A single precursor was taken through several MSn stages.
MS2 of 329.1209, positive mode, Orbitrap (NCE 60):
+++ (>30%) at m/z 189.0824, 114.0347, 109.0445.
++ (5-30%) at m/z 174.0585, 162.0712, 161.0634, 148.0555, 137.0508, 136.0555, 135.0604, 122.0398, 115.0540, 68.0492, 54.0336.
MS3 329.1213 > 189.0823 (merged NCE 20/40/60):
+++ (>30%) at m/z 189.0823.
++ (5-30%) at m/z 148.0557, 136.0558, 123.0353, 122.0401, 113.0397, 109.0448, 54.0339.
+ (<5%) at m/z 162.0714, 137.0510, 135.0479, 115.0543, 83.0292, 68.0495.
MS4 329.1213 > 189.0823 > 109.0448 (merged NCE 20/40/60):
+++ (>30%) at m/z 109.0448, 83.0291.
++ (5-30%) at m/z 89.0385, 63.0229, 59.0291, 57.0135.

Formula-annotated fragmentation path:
C17H15F2N4O+ -(C6H5FN2O)-> C11H10FN2+
Adduct	[M+H]+
Formula	C17H14F2N4O
Smiles	O=C(NCCc1ccn(-c2ccc(F)cc2)n1)c1ccc(F)cn1
